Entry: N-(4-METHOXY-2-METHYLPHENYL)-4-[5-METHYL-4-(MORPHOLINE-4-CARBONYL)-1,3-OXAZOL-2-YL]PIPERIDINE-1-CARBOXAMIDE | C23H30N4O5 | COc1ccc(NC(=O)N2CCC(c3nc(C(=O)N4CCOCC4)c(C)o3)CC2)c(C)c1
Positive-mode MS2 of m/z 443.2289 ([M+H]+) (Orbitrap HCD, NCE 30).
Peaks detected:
medium	280.1662 [C14H22N3O3+],239.1029
tall	306.1452 [C15H20N3O4+],221.0925 [C11H13N2O3+]
